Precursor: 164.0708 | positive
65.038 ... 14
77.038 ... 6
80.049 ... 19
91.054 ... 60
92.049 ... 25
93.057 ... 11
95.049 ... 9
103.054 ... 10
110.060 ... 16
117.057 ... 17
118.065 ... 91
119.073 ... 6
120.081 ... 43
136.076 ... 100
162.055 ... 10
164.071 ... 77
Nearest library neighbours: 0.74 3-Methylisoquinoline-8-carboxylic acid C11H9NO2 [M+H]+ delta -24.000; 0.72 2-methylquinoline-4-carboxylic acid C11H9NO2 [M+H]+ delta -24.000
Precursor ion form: [M+H]+
Which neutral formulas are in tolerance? C9H9NO2 (+1.2 ppm)
Which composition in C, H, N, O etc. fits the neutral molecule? C9H9NO2
Assign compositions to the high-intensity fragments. 136.076 C8H10NO+; 120.081 C8H10N+; 118.065 C8H8N+
List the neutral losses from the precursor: CO (carbon monoxide) to 136.076, CO2 (carbon dioxide) to 120.081, CH2O2 (formic acid (or H2O + CO)) to 118.065
What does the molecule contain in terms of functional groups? carboxylic acid; pyridine
Identify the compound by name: 5-cyclopropylnicotinic acid
Q: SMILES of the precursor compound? O=C(O)c1cncc(C2CC2)c1
Which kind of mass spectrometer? Orbitrap ID-X
CE: 45% (normalized)
